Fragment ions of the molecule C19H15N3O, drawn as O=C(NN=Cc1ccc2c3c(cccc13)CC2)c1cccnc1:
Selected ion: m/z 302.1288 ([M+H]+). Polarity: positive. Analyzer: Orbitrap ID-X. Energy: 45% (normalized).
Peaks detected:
strong (>30%): 80.0491 [C5H6N+] 123.0549 [C6H7N2O+] 180.0807 [C13H10N+]
medium (5-30%): 79.0413 [C5H5N+] 106.0283 [C6H4NO+] 121.0393 [C6H5N2O+] 148.0503 [C7H6N3O+]
